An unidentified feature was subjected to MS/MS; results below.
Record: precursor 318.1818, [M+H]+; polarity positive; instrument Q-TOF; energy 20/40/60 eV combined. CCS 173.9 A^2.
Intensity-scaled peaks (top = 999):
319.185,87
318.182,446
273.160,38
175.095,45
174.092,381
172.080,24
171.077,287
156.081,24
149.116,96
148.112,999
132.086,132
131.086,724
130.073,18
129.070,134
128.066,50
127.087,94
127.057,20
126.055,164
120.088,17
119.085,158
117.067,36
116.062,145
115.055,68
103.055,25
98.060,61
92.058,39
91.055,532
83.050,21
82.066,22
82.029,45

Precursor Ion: C17H24N3O3+
Diagnostic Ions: 91.055 = benzyl/tropylium
Formula: C17H23N3O3
Rdbe: 8
Smiles: NC(=O)C1CCC(CNC(=O)N2CCc3ccccc3CC2)O1
